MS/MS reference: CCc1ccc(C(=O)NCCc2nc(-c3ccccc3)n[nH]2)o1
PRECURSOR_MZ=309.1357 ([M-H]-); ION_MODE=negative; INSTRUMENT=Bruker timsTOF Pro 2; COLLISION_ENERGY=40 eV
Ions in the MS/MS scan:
m=95.049;h=24
m=115.043;h=68
m=130.066;h=22
m=158.072;h=999
m=170.072;h=56
m=187.099;h=41
m=213.078;h=136
